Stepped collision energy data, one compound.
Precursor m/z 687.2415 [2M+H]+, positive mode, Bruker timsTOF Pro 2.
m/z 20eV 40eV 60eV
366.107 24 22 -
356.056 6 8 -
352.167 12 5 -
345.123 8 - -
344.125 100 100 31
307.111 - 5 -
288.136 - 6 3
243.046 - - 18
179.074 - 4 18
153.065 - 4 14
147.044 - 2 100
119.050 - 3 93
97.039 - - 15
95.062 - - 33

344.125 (C17H18N3O5+) rules the low-energy spectrum, and 147.044 (C9H7O2+) rules the high-energy one.
Q: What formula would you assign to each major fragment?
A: 344.125 C17H18N3O5+, 153.065 C7H9N2O2+, 147.044 C9H7O2+, 119.050 C8H7O+, 97.039 C4H5N2O+, 95.062 C5H7N2+
Q: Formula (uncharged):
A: C17H17N3O5
Q: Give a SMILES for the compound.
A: Cc1noc(COC2CN(C(=O)C3Cc4ccccc4C(=O)O3)C2)n1
Q: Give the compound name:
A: 3-{3-[(3-methyl-1,2,4-oxadiazol-5-yl)methoxy]azetidine-1-carbonyl}-3,4-dihydro-1H-2-benzopyran-1-one
